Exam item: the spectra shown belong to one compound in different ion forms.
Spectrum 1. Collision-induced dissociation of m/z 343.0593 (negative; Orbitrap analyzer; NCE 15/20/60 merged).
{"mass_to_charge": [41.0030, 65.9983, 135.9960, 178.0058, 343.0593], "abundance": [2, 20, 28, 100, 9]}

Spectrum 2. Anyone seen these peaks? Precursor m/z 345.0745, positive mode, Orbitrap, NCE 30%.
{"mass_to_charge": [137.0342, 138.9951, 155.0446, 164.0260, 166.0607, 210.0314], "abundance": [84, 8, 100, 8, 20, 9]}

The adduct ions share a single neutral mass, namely 344.0666 from 343.0593 as [M-H]-; 344.0672 from 345.0745 as [M+H]+.
formula	C16H13ClN4O3
fragments	from the [M-H]- precursor, 178.0058 C9H5ClNO-; 65.9983 C3NO-
smiles	c1cc(=O)n(C)nc1C(=O)NCc1cc(-c2ccc(Cl)cc2)on1
